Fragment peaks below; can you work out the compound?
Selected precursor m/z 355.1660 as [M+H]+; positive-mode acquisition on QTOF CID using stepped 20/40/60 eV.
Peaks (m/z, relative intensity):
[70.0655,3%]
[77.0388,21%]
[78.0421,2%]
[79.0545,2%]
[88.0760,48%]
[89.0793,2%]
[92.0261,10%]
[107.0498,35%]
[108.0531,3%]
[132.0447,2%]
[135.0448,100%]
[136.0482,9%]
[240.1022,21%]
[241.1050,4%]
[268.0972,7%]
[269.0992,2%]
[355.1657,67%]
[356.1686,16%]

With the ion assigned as [M+H]+, the free molecule has mass 355.1660 - 1.0073 = 354.1587.
We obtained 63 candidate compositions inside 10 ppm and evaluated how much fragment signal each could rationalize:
C13H22N8O2S +0.2 ppm, 87%
C20H22N2O4 +2.2 ppm, 92%
C14H23N6O3P +5.1 ppm, 90%
Fragment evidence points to C20H22N2O4; deviation +2.2 ppm, 11 rings plus double bonds.
Product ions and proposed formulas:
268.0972 C16H14NO3+, loss of morpholine (C4H9NO)
240.1022 C15H14NO2+, loss of C5H9NO2
135.0448 C8H7O2+, loss of C12H16N2O2; methylenedioxybenzyl or methoxybenzoyl
107.0498 C7H7O+, loss of C13H16N2O3
92.0261 C6H4O+, loss of C14H19N2O3
88.0760 C4H10NO+, loss of C16H13NO3
77.0388 C6H5+, loss of C14H18N2O4; phenyl
70.0655 C4H8N+, loss of C16H15NO4
Fragment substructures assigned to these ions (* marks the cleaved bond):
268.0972 *C(=O)Cc1ccc(NC(=O)c2cccc(OC)c2)cc1
240.1022 *Cc1ccc(NC(=O)c2cccc(OC)c2)cc1
135.0448 *C(=O)c1cccc(OC)c1
107.0498 *c1cccc(OC)c1
The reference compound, COc1cccc(C(=O)Nc2ccc(CC(=O)N3CCOCC3)cc2)c1, has the formula C20H22N2O4.
